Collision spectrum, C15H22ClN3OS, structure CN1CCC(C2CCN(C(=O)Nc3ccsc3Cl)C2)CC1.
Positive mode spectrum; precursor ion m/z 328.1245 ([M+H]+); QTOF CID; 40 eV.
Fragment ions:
> 30 %: m/z 195.149
5–30 %: m/z 152.144 / 169.170
≤ 5 %: m/z 98.097 / 138.128 / 167.154 / 328.125
Ion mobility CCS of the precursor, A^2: 170.2
